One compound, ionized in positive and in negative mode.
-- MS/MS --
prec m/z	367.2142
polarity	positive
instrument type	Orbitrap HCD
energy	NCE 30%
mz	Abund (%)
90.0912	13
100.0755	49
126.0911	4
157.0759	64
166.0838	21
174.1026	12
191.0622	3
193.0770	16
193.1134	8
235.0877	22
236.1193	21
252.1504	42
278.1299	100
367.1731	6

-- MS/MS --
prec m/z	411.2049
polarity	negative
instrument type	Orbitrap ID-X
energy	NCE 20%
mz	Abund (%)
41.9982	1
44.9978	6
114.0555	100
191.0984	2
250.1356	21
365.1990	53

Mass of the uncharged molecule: 366.2069 from 367.2142 as [M+H]+, 366.2067 from 411.2049 as [M+HCOO]-.
Formula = C18H27FN4O3
Fragments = from the [M+H]+ precursor, 278.1299 C14H17FN3O2+, 252.1504 C13H19FN3O+, 235.0877 C12H12FN2O2+, 157.0759 C10H9N2+, 100.0755 C5H10NO+
Smiles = CC(=O)N1CCCN(c2ccc(F)cc2NC(=O)NC(C)(C)CO)CC1
